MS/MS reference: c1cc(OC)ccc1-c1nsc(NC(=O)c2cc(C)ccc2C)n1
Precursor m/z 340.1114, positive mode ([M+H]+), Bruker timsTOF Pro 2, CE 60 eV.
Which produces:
> 77.0391 / 221 "C6H5+"
> 79.0549 / 247 "C6H7+"
> 103.0548 / 237 "C8H7+"
> 105.0704 / 1000 "C8H9+"
> 133.0657 / 205 "C9H9O+"
CCS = 182.8
